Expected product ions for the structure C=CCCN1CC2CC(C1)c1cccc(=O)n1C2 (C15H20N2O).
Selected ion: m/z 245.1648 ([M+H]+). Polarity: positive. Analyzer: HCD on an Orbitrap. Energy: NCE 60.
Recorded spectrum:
42.0340 ... 5 C2H4N+
44.0496 ... 9 C2H6N+
55.0543 ... 53 C4H7+
58.0652 ... 18 C3H8N+
69.0700 ... 4 C5H9+
70.0652 ... 47 C4H8N+
83.0731 ... 3 C5H9N+
96.0810 ... 5 C6H10N+
98.0966 ... 100 C6H12N+
160.0764 ... 2 C10H10NO+
